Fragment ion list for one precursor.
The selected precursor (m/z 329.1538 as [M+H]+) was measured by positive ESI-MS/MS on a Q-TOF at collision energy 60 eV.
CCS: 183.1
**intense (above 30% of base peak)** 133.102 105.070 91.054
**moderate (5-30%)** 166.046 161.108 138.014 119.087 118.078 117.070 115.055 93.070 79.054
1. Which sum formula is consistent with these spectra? C15H24N2O4S
2. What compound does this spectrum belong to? 1-[2-(4-tert-butylbenzenesulfonyl)ethyl]-3-(2-hydroxyethyl)urea
3. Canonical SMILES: S(=O)(=O)(CCNC(=O)NCCO)c1ccc(C(C)(C)C)cc1
